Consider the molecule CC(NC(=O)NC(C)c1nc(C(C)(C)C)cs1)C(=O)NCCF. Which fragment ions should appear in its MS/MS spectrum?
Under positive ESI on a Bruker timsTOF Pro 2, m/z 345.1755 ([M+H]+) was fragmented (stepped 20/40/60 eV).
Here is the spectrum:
**0-5%** 112.0219 [C5H6NS+], 138.0379, 185.1114
**5-30%** 135.0934 [C5H12FN2O+], 152.0534, 153.0612, 282.1279 [C13H20N3O2S+], 345.1766 [C15H26FN4O2S+]
**30-100%** 168.0850, 211.0909
